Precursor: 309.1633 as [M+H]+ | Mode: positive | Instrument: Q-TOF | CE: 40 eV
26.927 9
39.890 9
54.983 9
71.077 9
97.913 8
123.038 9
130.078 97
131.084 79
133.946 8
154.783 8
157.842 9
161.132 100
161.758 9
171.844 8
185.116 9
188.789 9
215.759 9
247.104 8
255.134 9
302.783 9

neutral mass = 308.1558
formula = C16H24N2O2S
fragments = 247.104 C14H17NOS+; 161.132 C12H17+
smiles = c1(C(C)(C)C)cc(C)c(S(=O)(=O)NC(C)CC#N)c(C)c1
name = 4-tert-butyl-N-(1-cyanopropan-2-yl)-2,6-dimethylbenzene-1-sulfonamide
